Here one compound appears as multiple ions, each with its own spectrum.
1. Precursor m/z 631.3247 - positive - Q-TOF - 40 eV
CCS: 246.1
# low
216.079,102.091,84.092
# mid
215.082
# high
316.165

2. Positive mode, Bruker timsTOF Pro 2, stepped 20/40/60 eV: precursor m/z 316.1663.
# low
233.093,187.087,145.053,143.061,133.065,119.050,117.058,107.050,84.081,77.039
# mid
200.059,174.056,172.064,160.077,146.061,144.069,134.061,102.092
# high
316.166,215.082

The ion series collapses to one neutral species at 315.1587 from 631.3247 as [2M+H]+, 315.1590 from 316.1663 as [M+H]+.
{"formula": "C17H21N3O3", "fragments": "from the [M+H]+ precursor, 215.082 C12H11N2O2+, 200.059 C11H8N2O2+, 172.064 C10H8N2O+, 144.069 C9H8N2+, 102.092 C5H12NO+", "smiles": "COc1cccc(-c2nc(C(=O)N3CCC(CO)C3)c(C)[nH]2)c1"}
